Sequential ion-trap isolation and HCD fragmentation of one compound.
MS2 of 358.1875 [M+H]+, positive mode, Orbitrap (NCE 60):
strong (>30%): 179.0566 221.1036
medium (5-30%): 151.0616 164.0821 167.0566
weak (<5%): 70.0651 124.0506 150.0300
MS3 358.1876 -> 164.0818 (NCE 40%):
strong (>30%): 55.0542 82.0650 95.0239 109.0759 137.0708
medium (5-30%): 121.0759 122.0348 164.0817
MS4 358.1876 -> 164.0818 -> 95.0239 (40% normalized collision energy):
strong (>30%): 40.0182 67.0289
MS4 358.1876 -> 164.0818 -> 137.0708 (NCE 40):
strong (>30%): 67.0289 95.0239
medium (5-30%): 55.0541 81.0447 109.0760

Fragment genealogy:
C18H24N5O3+ -(C10H14N2O2)-> C8H10N3O+ -(CHN)-> C7H9N2O+
formula: C18H23N5O3
smiles: COc1ccc(NC(=O)Nc2cnc(OC)nc2N2CCCC2)c(C)c1
